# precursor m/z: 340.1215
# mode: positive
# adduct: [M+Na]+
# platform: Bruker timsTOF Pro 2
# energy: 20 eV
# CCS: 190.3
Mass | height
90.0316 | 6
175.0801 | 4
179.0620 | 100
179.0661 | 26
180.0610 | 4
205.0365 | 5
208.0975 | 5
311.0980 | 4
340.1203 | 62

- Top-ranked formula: C15H19N5OS
- Give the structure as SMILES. Cc1cnc(C(C)CNC(=O)Nc2cnc(C3CC3)nc2)s1
